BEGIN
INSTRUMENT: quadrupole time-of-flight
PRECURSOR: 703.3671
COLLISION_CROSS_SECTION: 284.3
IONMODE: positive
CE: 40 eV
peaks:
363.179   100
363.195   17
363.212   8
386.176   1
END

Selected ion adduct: [2M+Na]+
Assigned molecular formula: C19H24N4O2
Formula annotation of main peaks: 363.179 C19H24N4NaO2+
